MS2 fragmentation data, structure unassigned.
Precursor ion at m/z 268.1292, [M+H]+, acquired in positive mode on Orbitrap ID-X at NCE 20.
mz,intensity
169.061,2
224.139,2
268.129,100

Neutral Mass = 267.1219
Precursor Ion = C12H18N3O4+
Formula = C12H17N3O4
Rdbe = 6
Groups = carboxylic acid, amide, imidazole
Smiles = C(C)CN(CC(=O)O)C(=O)c1cnc2n1CCOC2
